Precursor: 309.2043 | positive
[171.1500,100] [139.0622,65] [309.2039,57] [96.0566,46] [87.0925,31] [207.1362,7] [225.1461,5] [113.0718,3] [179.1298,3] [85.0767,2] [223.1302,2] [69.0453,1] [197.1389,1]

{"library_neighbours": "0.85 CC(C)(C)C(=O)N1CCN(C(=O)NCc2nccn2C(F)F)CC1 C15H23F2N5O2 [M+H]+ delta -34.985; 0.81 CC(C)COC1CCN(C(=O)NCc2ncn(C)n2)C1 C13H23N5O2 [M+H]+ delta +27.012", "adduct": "[M+H]+", "candidate_formulas": "C14H24N6O2 (+3.1 ppm), C14H32N2OS2 (+4.6 ppm), C18H28O4 (-5.6 ppm), C13H28N2O6 (+7.4 ppm), C16H33ClOS (+9.6 ppm); 18 CHNOPSFCl formulas within 10 ppm", "formula": "C14H24N6O2", "fragments": "171.1500 C9H19N2O+, 139.0622 C5H7N4O+, 96.0566 C4H6N3+", "rdbe": "6", "smiles": "Cn1cnc(CNC(=O)N2CCN(C(=O)C(C)(C)C)CC2)n1", "instrument": "Bruker timsTOF Pro 2", "collision_energy": "20/40/60 eV combined", "ccs": "168.6"}
